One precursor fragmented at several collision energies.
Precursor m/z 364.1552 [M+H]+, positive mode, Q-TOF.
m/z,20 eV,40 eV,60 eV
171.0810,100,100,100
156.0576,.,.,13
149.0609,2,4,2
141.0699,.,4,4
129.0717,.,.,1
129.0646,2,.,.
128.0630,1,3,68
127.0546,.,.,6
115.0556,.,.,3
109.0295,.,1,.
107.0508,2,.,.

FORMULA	C22H21NO4
SMILES	COc1ccc2cc(CNC(=O)C3Oc4ccccc4OC3C)ccc2c1
